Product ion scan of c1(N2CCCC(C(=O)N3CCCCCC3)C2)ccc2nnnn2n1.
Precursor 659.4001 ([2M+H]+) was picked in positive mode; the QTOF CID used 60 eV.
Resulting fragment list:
<mz>330.2035 274.1927 175.0867 148.0766 147.0917 126.0927 120.0815 100.1116</mz>
<RelativeIntensity>100 34 31 14 18 31 25 11</RelativeIntensity>
Collision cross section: 259.8
